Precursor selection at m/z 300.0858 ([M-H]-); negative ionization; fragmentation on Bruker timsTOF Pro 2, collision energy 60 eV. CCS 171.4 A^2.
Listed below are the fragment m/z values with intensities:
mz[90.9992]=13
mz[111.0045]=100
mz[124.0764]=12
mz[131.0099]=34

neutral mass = 301.0926
formula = C14H14F3NO3
fragments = 131.0099 C6H2F3-; 124.0764 C7H10NO-; 111.0045 C6HF2-; 90.9992 C6F-
smiles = c1(F)c(C(=O)NC2CCC(C(=O)O)CC2)ccc(F)c1F
